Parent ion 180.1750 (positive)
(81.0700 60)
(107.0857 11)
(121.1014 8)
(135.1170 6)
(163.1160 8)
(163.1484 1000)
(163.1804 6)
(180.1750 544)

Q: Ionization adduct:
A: [M+H]+
Q: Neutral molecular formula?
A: C12H21N
Q: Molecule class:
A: Amines
Q: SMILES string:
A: CC(N)C12CC3CC(CC(C3)C1)C2
Q: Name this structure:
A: rimantadine
Q: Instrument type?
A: Orbitrap ID-X
Q: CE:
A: NCE 20%
